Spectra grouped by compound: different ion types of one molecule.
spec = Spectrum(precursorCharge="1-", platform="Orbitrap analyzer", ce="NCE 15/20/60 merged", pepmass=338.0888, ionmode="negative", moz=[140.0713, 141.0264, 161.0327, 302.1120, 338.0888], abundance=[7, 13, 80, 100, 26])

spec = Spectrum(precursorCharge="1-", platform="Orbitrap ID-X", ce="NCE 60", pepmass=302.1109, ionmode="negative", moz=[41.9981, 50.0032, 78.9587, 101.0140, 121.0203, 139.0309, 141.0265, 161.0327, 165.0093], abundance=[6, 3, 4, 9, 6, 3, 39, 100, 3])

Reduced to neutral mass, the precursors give 303.1194 from 338.0888 as [M+Cl]-; 303.1182 from 302.1109 as [M-H]-.
Best-fit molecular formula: C13H16F3N3O2
Which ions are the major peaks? from the [M+Cl]- precursor, 302.1120 C13H15F3N3O2-, 161.0327 C6H4F3N2-, 141.0264 C6H3F2N2-, 140.0713 C7H10NO2-
2D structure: O=C(Nc1ccc(C(F)(F)F)nc1)NC1(CO)CCCC1
